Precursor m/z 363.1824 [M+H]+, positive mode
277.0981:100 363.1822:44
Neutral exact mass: 362.1743
Possible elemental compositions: C13H24ClFN8O (+1.5 ppm), C21H22N4O2 (+2.3 ppm), C11H28F2N6OS2 (+4.7 ppm); 66 CHNOPSFCl formulas within 10 ppm
Give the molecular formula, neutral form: C21H22N4O2
For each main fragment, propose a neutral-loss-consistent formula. 277.0981 C17H13N2O2+
Canonical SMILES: COc1ccccc1-c1nn(-c2ccccc2)cc1C(=O)NC1CCNC1
Common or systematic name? 3-(2-methoxyphenyl)-1-phenyl-N-(pyrrolidin-3-yl)-1H-pyrazole-4-carboxamide
Instrument: Bruker timsTOF Pro 2
Energy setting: 20 eV
CCS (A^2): 194.5
